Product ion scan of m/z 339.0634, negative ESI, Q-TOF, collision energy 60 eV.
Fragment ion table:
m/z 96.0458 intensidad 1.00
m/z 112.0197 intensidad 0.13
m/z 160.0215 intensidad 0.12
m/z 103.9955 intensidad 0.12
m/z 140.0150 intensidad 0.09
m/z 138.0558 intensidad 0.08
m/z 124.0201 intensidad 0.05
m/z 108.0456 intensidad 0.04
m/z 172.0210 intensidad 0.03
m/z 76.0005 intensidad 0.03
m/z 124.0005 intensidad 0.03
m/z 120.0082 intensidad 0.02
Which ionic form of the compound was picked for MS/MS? [M-H]-. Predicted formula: C12H15F3N2O4S. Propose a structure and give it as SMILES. O=C(NC1(C(=O)O)CCSC1)C1CC(=O)N(CC(F)(F)F)C1. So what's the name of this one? 3-[5-oxo-1-(2,2,2-trifluoroethyl)pyrrolidine-3-amido]thiolane-3-carboxylic acid.
